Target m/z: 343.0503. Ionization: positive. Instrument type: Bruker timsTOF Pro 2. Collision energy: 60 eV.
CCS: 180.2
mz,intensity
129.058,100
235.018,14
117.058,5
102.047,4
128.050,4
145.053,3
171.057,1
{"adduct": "[M+H]+", "candidate_formulas": "C17H11ClF4O (-1.3 ppm), C15H10N4O4S (+2.2 ppm), C12H8F2N4O6 (+5.4 ppm), C16H11FN4S2 (+6.2 ppm), C7H15Cl2F3N6S (+6.5 ppm); 128 CHNOPSFCl formulas within 10 ppm", "formula": "C15H10N4O4S", "precursor_ion": "C15H11N4O4S+", "fragments": "129.058 C9H7N+; 128.050 C9H6N+", "rdbe": "13", "groups": "sulfonamide; benzene ring; pyridine; furan", "smiles": "n1nc(NS(=O)(=O)c2cccc3ncccc23)oc1-c1ccco1"}
